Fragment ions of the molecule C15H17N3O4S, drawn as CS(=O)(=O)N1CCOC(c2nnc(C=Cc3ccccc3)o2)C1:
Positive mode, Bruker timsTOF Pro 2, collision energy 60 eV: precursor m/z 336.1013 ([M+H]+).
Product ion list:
mz,intensity
72.045,87
77.038,21
84.044,61
101.039,18
103.054,79
115.054,16
128.050,100
129.057,44
130.065,33
131.050,54
145.053,16
157.077,17
